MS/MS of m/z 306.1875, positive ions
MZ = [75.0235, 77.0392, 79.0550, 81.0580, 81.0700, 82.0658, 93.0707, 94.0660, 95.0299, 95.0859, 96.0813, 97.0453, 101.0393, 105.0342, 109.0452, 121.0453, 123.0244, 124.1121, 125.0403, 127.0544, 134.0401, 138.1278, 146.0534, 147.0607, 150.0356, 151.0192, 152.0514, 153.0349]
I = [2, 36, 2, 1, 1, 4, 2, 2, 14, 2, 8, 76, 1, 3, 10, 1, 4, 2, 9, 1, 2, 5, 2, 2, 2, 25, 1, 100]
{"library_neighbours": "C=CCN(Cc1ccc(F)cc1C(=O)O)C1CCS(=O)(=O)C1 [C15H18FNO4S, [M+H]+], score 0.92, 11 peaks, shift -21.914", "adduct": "[M+H]+", "candidate_formulas": "C15H25F2NO3 (-0.1 ppm), C11H24FN7S (+1.4 ppm), C18H24FNO2 (+3.7 ppm), C13H24F5NO (+7.9 ppm); 13 CHNOPSFCl formulas within 10 ppm", "formula": "C18H24FNO2", "precursor_ion": "C18H25FNO2+", "smiles": "c1c(F)ccc(CN(C2CCC(C)CC2)C2CC2)c1C(=O)O", "name": "2-{[cyclopropyl(4-methylcyclohexyl)amino]methyl}-5-fluorobenzoic acid", "instrument": "Bruker timsTOF Pro 2", "collision_energy": "60 eV", "ccs": "169.4"}
